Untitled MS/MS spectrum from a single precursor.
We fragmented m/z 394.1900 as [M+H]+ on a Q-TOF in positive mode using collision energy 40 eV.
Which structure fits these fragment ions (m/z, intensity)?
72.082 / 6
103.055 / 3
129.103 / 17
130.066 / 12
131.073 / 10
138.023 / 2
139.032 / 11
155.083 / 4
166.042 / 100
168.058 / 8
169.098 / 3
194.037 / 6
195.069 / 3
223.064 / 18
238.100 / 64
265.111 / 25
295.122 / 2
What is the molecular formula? C20H28ClN3O3. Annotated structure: CC1(C)COC(c2ccccc2Cl)CN1CC(=O)NCC(=O)N1CCCC1.
